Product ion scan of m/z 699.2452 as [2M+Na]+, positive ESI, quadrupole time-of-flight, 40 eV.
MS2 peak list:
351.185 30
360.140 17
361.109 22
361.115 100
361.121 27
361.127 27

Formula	C19H18N2O4
